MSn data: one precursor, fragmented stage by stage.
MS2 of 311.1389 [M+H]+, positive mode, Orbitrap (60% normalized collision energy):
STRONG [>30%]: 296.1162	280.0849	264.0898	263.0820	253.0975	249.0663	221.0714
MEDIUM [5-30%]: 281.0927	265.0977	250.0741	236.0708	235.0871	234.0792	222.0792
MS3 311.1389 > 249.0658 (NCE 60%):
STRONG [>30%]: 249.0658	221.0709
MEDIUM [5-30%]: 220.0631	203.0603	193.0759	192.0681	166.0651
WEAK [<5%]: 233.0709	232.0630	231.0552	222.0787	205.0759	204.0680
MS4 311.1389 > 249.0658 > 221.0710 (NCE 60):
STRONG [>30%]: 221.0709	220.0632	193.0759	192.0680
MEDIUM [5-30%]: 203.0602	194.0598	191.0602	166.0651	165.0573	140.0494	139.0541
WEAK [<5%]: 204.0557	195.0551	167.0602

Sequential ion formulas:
C18H19N2O3+ -(C3H10O)-> C15H9N2O2+ -(CO)-> C14H9N2O+
{"formula": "C18H18N2O3", "smiles": "Nc1ccc(OC)c2nccc(-c3ccc(OC)c(OC)c3)c12", "name": "4-(3,4-dimethoxyphenyl)-8-methoxy-5-quinolinylamine"}
